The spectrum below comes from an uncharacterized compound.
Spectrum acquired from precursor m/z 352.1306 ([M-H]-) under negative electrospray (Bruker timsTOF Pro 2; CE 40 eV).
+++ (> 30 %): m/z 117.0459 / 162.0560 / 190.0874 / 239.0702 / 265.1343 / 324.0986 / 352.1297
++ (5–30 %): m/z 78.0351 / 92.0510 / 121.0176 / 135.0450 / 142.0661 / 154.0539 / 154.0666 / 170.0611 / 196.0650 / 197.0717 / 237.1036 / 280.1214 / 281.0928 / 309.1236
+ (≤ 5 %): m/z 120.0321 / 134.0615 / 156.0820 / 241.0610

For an [M-H]- ion, the uncharged species has mass 352.1306 + 1.0073 = 353.1379 Da.
Exam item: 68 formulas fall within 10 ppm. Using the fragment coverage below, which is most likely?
C19H19N3O4 +0.9 ppm, 100%
C13H20N7O3P +3.8 ppm, 100%
C12H16FN9O3 +5.3 ppm, 100%
Result: C19H19N3O4 (+0.9 ppm, RDBE 12). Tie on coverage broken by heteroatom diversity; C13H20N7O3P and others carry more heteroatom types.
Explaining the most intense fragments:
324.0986 C17H14N3O4-, loss of ethylene (C2H4)
241.0610 C13H9N2O3-, loss of C6H9NO
197.0717 C12H9N2O-, loss of C7H9NO3
196.0650 C12H8N2O-, loss of C7H10NO3
92.0510 C6H6N-, loss of C13H12N2O4
78.0351 C5H4N-, loss of C14H14N2O4
Substructure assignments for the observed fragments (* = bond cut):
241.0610 *c1c(C)oc2[nH]c(=O)n(-c3ccccc3)c(=O)c12
Identified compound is N-(cyclobutylmethyl)-6-methyl-2,4-dioxo-3-phenyl-1H,2H,3H,4H-furo[2,3-d]pyrimidine-5-carboxamide; C19H19N3O4; C(=O)(NCC1CCC1)c1c(C)oc2[nH]c(=O)n(-c3ccccc3)c(=O)c12
